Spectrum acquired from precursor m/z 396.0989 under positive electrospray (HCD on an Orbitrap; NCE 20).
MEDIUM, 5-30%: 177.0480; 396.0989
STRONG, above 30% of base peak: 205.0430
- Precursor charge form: [M+H]+
- Monoisotopic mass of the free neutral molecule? 395.0915
- Candidate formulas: C18H16F3N3O2S (+0.2 ppm), C21H15F2N3OS (+3.1 ppm), C17H15F2N3O6 (-3.2 ppm), C15H18ClN7O2S (-3.8 ppm), C15H17N5O6S (+4.2 ppm); 87 CHNOPSFCl formulas within 5 ppm
- Which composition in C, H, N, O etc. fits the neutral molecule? C18H16F3N3O2S
- Contained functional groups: amide; benzene ring; thiazole; trifluoromethyl
- Can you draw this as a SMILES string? CN(CC(=O)NCc1ccc(OC(F)(F)F)cc1)c1nc2ccccc2s1
